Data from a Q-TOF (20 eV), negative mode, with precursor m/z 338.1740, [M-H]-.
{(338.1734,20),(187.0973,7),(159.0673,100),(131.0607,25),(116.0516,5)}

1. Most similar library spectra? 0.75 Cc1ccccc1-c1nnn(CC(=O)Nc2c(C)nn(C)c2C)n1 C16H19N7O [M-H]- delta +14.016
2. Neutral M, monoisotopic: 339.1808
3. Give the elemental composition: C17H21N7O
4. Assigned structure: Cc1ccc(-c2nnn(C(C)C(=O)Nc3c(C)nn(C)c3C)n2)cc1
5. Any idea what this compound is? 2-[5-(4-methylphenyl)-2H-1,2,3,4-tetrazol-2-yl]-N-(1,3,5-trimethyl-1H-pyrazol-4-yl)propanamide
